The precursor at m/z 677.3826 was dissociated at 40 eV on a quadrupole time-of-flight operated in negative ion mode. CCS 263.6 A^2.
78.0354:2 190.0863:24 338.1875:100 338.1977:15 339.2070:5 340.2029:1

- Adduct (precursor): [2M-H]-
- Exact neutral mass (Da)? 339.1947
- Determine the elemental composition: C20H25N3O2
- Which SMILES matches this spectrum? CC(CCc1ccc(O)cc1)NC(=O)N1CCCC1c1ccncc1
- Which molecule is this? N-[4-(4-hydroxyphenyl)butan-2-yl]-2-(pyridin-4-yl)pyrrolidine-1-carboxamide
